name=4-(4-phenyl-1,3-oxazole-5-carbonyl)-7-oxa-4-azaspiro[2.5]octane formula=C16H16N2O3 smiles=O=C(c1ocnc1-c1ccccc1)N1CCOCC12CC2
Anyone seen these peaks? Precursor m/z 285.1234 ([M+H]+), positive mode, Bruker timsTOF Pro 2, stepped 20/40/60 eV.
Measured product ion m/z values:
{"mz_values": [89.0391,96.0814,116.0502,117.0341,144.0452,172.0400,215.0817,216.0660,285.1238],
 "intensity_values": [100,5,53,20,22,94,11,23,27],
 "ion": ["","C6H10N+","C8H6N+","","C9H6NO+","C10H6NO2+","C12H11N2O2+","C12H10NO3+","C16H17N2O3+"]}
Collision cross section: 162.4
